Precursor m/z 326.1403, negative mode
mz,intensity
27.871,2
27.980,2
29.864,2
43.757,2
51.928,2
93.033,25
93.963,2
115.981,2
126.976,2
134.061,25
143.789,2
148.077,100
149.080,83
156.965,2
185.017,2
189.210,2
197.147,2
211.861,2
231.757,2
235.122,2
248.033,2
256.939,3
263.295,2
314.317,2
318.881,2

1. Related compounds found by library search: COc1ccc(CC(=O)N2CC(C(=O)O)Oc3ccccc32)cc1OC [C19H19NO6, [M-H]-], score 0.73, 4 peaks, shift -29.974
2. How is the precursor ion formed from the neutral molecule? [M-H]-
3. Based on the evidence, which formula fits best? C19H21NO4
4. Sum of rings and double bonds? 10
5. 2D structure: COc1cccc(C(CC(=O)O)NC(=O)c2ccc(C)c(C)c2)c1
6. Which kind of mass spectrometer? Bruker timsTOF Pro 2
7. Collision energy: 60 eV
8. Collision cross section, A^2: 187.4
